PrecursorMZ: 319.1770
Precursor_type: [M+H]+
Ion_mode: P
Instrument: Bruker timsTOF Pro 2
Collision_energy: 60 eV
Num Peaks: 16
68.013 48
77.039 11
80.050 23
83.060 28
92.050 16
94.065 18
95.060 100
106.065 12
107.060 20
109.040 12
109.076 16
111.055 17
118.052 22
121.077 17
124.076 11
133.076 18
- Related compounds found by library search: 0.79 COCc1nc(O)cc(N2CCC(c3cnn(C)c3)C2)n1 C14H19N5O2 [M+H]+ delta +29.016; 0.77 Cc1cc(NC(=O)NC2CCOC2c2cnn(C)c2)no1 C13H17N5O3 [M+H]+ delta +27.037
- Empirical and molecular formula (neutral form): C16H22N4O3
- Label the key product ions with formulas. 118.052 C7H6N2+, 95.060 C5H7N2+, 83.060 C4H7N2+, 80.050 C5H6N+, 68.013 C3H2NO+
- What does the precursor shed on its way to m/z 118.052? C9H17N2O3
- Unsaturation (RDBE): 8
- Notes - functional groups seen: amide; pyrazole
- SMILES: o1nc(C(C)CC)cc1C(=O)NC1CCOC1c1cnn(C)c1
